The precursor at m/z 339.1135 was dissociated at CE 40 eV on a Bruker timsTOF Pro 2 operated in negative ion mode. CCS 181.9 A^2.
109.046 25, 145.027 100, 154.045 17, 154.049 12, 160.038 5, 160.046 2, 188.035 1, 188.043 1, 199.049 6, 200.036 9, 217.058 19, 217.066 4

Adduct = [M-H]-
Formula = C17H16F4N2O
Precursor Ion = C17H15F4N2O-
Fragments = 199.049 C9H6F3N2-; 160.038 C7H5F3N-; 145.027 C7H4F3-; 109.046 C7H6F-
Smiles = O=C(CNc1ccc(C(F)(F)F)cc1)NCCc1ccc(F)cc1
